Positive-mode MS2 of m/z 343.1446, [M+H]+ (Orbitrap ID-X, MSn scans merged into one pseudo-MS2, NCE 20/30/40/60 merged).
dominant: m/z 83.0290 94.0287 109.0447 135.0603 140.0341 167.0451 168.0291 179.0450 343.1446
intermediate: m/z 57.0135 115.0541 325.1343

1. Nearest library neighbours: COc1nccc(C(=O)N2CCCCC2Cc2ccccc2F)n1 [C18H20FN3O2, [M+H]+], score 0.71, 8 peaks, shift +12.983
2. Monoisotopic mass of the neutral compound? 342.1380
3. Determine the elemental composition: C19H19FN2O3
4. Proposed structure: c1cc(CC2CCCCN2C(=O)c2cccc(C(=O)O)n2)ccc1F
